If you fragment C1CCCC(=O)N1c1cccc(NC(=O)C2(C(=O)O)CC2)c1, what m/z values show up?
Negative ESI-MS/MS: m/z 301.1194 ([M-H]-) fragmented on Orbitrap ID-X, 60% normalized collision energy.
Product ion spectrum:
41.9981 73
55.0184 24
67.0184 26
85.0290 50
90.0344 87
98.0606 27
107.0610 75
119.0610 30
131.0609 33
133.0403 174
133.0766 988
143.0609 26
159.0558 103
171.0922 79
174.0792 215
175.0870 122
189.1027 999
201.1027 193
239.1183 25
257.1289 69
